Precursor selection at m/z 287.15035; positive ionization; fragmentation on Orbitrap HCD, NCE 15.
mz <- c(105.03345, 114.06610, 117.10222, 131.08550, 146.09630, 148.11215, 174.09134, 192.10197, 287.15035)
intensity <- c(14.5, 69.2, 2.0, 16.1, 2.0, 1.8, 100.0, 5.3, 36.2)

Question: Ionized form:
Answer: [M+H]+
Question: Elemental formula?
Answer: C15H18N4O2
Question: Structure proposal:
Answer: N(Cc1noc(C)n1)C(=O)N1CCCC1c1ccccc1
